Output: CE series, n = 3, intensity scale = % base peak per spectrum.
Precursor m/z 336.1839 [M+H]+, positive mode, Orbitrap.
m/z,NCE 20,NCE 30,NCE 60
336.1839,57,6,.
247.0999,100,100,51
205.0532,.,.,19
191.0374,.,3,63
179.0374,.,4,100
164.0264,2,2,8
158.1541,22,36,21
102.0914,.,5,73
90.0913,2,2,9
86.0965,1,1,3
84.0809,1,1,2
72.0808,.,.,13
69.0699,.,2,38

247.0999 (C14H16ClN2+) rules the low-energy spectrum, and 179.0374 (C9H8ClN2+) rules the high-energy one.
- Major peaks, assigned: 247.0999 C14H16ClN2+; 205.0532 C11H10ClN2+; 191.0374 C10H8ClN2+; 179.0374 C9H8ClN2+; 158.1541 C9H20NO+; 102.0914 C5H12NO+; 72.0808 C4H10N+; 69.0699 C5H9+
- State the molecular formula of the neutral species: C18H26ClN3O
- What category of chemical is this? Aminoquinolines and derivatives
- Which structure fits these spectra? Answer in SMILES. CCN(CCO)CCCC(C)Nc1ccnc2cc(Cl)ccc12
- Identified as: Hydroxychloroquine
